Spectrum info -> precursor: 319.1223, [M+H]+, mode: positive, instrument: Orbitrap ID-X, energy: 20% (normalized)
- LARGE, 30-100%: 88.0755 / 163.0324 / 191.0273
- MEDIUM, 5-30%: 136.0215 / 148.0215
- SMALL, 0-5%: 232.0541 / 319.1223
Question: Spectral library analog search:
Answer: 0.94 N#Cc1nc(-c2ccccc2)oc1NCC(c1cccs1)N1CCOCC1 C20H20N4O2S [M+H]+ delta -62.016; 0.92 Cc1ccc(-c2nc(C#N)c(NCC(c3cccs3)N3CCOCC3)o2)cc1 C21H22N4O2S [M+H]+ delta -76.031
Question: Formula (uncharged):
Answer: C15H18N4O2S
Question: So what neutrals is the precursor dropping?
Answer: C4H9NO (morpholine) to 232.0541
Question: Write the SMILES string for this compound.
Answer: Cc1nc(C#N)c(NCC(c2cccs2)N2CCOCC2)o1
